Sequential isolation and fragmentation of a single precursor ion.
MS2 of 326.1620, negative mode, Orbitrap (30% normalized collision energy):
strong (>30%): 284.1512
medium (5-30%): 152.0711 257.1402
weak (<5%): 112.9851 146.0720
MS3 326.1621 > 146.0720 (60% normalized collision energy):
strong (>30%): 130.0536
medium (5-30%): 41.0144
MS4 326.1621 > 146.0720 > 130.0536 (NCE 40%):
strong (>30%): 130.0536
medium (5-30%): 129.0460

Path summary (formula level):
C17H20N5O2- -(C9H12N2O2)-> C8H8N3- -(H2N)-> C8H6N2-
Adduct	[M-H]-
Formula	C17H21N5O2
Smiles	CC(=O)N1CCCCC1C(=O)NCc1cccc(-n2cncn2)c1
